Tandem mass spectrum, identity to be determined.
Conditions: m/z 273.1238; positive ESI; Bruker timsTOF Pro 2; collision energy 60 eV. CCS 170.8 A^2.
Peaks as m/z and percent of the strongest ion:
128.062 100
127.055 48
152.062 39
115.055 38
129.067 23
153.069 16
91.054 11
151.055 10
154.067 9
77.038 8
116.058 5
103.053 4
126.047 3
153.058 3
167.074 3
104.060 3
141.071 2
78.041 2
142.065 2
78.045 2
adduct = [M+H]+
formula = C15H16N2O3
class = Organoheterocyclic compounds / Diazines
smiles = COC(=O)C1=C(C)NC(=O)NC1C=Cc1ccccc1
